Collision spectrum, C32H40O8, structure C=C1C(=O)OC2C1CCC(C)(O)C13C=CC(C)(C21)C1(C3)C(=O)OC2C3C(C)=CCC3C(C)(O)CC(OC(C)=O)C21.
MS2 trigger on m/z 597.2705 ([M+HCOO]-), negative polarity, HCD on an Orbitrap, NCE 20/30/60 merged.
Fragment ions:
* 44.9977 <100%> (CHO2-)
* 183.1181 <25%>
* 227.1067 <20%> (C15H15O2-)
* 245.1171 <16%> (C15H17O3-)
* 351.1430 <6%>
* 597.2697 <13%>
